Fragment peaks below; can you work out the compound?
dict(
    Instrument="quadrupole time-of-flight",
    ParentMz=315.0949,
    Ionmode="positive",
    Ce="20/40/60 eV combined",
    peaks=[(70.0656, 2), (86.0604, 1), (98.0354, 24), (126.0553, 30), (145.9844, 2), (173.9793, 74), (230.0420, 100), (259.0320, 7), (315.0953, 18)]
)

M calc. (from [M+H]+): 315.0949 - 1.0073 = 314.0876 Da
Taking C12H18N4O2S2 from the 65 candidates at 10 ppm (+1.6 ppm error, RDBE 6).
Main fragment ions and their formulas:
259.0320 C8H11N4O2S2+, loss of butene (C4H8)
230.0420 C8H12N3OS2+, loss of C4H7NO
173.9793 C4H4N3OS2+, loss of C8H15NO
126.0553 C6H8NO2+, loss of C6H11N3S2
Fragment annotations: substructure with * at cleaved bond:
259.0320 *Nc1nnc(SCC(=O)N2CCCC2=O)s1
230.0420 *C(=O)CSc1nnc(NC(C)(C)C)s1
173.9793 *Nc1nnc(SCC(*)=O)s1
126.0553 *CC(=O)N1CCCC1=O
This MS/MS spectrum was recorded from CC(C)(C)Nc1nnc(SCC(=O)N2CCCC2=O)s1, which has the formula C12H18N4O2S2.
